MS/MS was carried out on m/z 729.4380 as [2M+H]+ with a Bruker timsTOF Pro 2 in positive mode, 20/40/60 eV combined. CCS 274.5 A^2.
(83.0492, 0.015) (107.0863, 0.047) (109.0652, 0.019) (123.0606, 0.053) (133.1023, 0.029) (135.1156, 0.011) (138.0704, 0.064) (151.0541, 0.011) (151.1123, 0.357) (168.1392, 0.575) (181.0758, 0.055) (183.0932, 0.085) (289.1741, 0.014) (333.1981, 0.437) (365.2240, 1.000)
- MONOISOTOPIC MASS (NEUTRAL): 364.2162
- Give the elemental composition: C20H29FN2O3
- Candidate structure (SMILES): COCc1cc(CNC(=O)NC2CCC3(CCOCC3)CC2)ccc1F
